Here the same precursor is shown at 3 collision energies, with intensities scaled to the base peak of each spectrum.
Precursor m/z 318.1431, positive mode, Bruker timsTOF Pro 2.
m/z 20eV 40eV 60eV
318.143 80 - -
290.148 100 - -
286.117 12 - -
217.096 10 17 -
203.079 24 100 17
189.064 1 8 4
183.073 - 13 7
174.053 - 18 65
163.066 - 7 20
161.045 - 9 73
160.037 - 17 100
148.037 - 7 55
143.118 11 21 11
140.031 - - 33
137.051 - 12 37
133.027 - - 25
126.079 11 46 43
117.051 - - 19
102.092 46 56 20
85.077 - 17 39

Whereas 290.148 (C13H19F3N3O+) is the most intense fragment under gentle conditions, 160.037 (C7H5F3N+) prevails under harsh ones.
How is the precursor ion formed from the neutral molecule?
[M+H]+
Top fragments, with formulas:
290.148 C13H19F3N3O+; 286.117 C13H15F3N3O+; 217.096 C10H12F3N2+; 203.079 C9H10F3N2+; 183.073 C9H9F2N2+; 174.053 C8H7F3N+; 163.066 C9H8FN2+; 161.045 C7H6F3N+
Molecular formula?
C14H18F3N3O2
Suggested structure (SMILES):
COCCN1CCN(Cc2ncccc2C(F)(F)F)CC1=O
